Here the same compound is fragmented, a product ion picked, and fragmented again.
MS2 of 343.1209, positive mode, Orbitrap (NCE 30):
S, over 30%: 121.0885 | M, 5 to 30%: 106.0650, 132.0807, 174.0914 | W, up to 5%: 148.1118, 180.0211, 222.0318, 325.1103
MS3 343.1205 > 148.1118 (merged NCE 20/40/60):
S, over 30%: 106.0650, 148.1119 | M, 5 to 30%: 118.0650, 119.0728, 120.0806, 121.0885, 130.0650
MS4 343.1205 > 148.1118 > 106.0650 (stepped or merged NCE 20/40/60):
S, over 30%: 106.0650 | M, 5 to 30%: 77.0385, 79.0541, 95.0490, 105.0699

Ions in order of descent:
C19H20ClN2O2+ -(C9H6ClNO2)-> C10H14N+ -(C3H6)-> C7H8N+
Q: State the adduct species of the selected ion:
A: [M+H]+
Q: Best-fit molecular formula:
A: C19H19ClN2O2
Q: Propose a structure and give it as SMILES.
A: CCc1ccc(NC2CC(=O)N(c3ccc(Cl)cc3C)C2=O)cc1
Q: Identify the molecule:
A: 1-(4-chloro-2-methylphenyl)-3-(4-ethylanilino)-2,5-pyrrolidinedione
